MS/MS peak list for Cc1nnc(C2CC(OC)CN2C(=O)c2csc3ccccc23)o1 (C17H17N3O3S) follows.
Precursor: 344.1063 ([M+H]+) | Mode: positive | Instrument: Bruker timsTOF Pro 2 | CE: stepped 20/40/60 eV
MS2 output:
strong (>30%): 161.006 [C9H5OS+]
medium (5-30%): 89.039 133.011 [C8H5S+]
weak (<5%): 260.075 [C14H14NO2S+] 344.107 [C17H18N3O3S+]
